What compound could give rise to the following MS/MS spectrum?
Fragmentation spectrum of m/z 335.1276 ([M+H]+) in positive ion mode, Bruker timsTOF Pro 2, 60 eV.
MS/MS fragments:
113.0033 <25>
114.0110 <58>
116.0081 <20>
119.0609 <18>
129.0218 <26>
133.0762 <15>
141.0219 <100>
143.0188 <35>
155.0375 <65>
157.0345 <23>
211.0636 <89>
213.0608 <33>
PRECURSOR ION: C16H20ClN4O2+
FORMULA: C16H19ClN4O2
GROUPS: alcohol, pyridine, piperidine, aryl chloride
SMILES: OC1(Cc2nc(C3CC3)no2)CCCN(c2ccncc2Cl)C1
